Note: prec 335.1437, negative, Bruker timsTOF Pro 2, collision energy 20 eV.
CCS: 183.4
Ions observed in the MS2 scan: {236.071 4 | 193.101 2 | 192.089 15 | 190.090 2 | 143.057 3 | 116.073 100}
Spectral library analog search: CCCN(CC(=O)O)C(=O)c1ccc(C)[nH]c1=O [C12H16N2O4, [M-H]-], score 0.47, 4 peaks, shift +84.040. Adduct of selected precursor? [M-H]-. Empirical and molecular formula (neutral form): C17H24N2O3S. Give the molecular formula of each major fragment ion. 143.057 C6H9NO3-; 116.073 C5H10NO2-. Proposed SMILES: CCCNC(=O)COC(=O)C(c1ccccc1)N1CCSCC1.
